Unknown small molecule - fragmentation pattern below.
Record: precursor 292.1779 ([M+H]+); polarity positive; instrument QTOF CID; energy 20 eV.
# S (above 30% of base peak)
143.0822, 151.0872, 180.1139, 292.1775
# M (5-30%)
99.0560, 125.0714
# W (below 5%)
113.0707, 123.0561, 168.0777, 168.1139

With [M+H]+ as the ion type, we get M = 292.1779 - 1.0073 = 291.1706.
11 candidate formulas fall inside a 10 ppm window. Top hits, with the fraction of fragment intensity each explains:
C14H21N5O2 +3.8 ppm, 100%
C9H22ClN9 +6.7 ppm, 64%
C9H19F2N9 -8.7 ppm, 62%
Note: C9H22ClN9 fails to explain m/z 99.0560, but C14H21N5O2 accounts for it as C4H7N2O+.
Highest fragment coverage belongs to C14H21N5O2, which deviates by +3.8 ppm and has RDBE 7.
Subformula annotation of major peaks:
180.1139 C9H14N3O+, loss of C5H8N2O
168.0777 C7H10N3O2+, loss of C7H12N2
151.0872 C8H11N2O+, loss of C6H11N3O
125.0714 C6H9N2O+, loss of C8H13N3O
99.0560 C4H7N2O+, loss of C10H15N3O
Structural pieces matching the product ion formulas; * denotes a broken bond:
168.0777 *C(=O)N1CC(N2CCNC2=O)C1
151.0872 *C(=O)c1c(C)nn(CC)c1C
125.0714 *CC(C*)N1CCNC1=O
99.0560 *C(*)N1CCNC1=O
Conclusion: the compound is CCn1nc(C)c(C(=O)N2CC(N3CCNC3=O)C2)c1C, formula C14H21N5O2.
